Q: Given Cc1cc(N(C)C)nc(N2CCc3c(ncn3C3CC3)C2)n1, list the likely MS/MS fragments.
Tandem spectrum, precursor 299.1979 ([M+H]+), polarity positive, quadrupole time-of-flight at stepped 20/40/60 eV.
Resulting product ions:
[
95.0606; 0.063
107.0607; 0.089
109.0763; 0.066
119.0607; 0.032
136.0876; 0.205
147.0921; 0.090
165.1143; 1.000
299.1985; 0.569
]
